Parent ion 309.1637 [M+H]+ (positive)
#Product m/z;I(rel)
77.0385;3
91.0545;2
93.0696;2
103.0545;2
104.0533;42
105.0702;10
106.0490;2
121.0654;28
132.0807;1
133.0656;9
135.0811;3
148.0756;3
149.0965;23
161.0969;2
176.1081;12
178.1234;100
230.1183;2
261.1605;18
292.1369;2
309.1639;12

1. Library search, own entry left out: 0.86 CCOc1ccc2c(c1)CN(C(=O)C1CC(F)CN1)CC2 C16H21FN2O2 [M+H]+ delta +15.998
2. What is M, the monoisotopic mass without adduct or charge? 308.1558
3. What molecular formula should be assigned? C16H24N2O2S
4. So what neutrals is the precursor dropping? CH4S (methanethiol) to 261.1605
5. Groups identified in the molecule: amide, primary amine, thioether, benzene ring
6. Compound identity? 2-amino-1-(7-ethoxy-1,2,3,4-tetrahydroisoquinolin-2-yl)-4-(methylsulfanyl)butan-1-one
7. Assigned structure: CCOc1ccc2c(c1)CN(C(=O)C(N)CCSC)CC2
8. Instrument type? Bruker timsTOF Pro 2
9. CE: 20/40/60 eV combined
10. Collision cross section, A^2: 180.4
